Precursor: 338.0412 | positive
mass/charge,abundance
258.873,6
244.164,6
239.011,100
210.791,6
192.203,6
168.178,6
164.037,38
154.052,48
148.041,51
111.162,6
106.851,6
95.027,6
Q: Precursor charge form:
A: [M+H]+
Q: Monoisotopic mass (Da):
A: 337.0344
Q: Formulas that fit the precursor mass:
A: C11H10F3N3O4S (-1.4 ppm), C12H9ClFN7S (+7.9 ppm), C14H6F3N3O4 (+8.6 ppm), C12H8F5N3OS (+9.2 ppm), C11H5F2N7O4 (-9.4 ppm); 104 CHNOPSFCl formulas within 10 ppm
Q: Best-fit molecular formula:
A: C11H10F3N3O4S
Q: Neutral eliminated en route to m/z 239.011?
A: C2H4F3N
Q: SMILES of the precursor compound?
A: COC(=O)c1ccc2c(S(=O)(=O)NCC(F)(F)F)ncn2c1
Q: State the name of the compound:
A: methyl 1-[(2,2,2-trifluoroethyl)sulfamoyl]imidazo[1,5-a]pyridine-6-carboxylate
Q: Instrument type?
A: Bruker timsTOF Pro 2
Q: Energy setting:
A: stepped 20/40/60 eV
Q: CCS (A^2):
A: 159.7
